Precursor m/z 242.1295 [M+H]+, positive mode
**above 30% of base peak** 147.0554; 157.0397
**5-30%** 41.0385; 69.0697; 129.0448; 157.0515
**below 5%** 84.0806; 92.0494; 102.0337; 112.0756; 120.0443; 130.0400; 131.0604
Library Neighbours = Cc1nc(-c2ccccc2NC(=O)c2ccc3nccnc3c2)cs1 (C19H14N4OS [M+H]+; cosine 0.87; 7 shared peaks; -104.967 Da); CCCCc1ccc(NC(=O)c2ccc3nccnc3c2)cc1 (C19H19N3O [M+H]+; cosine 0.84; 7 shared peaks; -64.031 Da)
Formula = C14H15N3O
Neutral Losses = C5H11N (piperidine) to 157.0397
Diagnostic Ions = 84.0806 = tetrahydropyridinium (piperidine type)
Class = Piperidines / N-acylpiperidines
Groups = amide; benzene ring; piperidine
Name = Ampalex
Smiles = c1cc(C(=O)N2CCCCC2)cc2nccnc12
Instrument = Orbitrap ID-X
Collision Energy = 60% (normalized)
